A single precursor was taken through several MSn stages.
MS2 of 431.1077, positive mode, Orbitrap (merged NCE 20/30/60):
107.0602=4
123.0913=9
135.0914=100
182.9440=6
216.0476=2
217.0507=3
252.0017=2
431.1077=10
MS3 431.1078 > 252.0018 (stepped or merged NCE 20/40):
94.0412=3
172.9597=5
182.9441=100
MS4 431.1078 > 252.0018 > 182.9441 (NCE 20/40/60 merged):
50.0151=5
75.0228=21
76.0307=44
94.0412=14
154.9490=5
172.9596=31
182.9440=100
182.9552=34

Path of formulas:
C20H24BrN4O2+ -(C9H13N3O)-> C11H11BrNO+ -(C4H7N)-> C7H4BrO+
ADDUCT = [M+H]+
FORMULA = C20H23BrN4O2
SMILES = O=C(NCc1cnc2n1CCCC2)C1CCCN1C(=O)c1ccc(Br)cc1
